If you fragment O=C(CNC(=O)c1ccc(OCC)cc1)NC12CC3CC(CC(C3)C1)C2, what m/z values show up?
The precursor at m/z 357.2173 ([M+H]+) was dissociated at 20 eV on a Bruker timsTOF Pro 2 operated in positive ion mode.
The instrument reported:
5-30%: 149.060	206.081	357.217 | >30%: 135.117	152.144
